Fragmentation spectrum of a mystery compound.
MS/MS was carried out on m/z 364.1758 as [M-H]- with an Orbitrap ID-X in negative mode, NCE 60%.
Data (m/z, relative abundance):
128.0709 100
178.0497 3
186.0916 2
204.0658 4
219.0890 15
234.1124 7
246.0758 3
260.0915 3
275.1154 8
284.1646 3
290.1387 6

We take [M-H]-, so the intact neutral weighs 364.1758 + 1.0073 = 365.1831 Da.
5 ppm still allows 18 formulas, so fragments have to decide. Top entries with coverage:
C19H27NO6 -2.1 ppm, 100%
C12H24FN7O5 +2.1 ppm, 93%
C10H26F3N7O2S +2.7 ppm, 90%
Fragment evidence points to C19H27NO6; deviation -2.1 ppm, 7 rings plus double bonds.
Can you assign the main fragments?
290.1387 C16H20NO4-, loss of C3H6O2
275.1154 C15H17NO4-, loss of C4H9O2
234.1124 C13H16NO3-, loss of C6H10O3
204.0658 C11H10NO3-, loss of C8H16O3
128.0709 C6H10NO2-, loss of C13H16O4
Structural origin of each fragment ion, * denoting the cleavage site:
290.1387 *C(C(=O)N1CCCCC1*)c1cc(OC)c(OC)c(OC)c1
128.0709 *N1CCCCC1C(=O)O
Spectrum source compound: CCC(C(=O)N1CCCCC1C(=O)O)c1cc(OC)c(OC)c(OC)c1, C19H27NO6.
